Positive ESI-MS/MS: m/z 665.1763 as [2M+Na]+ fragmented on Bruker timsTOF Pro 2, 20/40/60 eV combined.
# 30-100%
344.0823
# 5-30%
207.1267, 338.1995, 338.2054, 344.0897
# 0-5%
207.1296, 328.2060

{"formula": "C15H16FN3O2S", "smiles": "Cc1ncsc1C(=O)NCC(Cc1ccc(F)cc1)C(N)=O", "name": "2-[(4-fluorophenyl)methyl]-3-[(4-methyl-1,3-thiazol-5-yl)formamido]propanamide"}
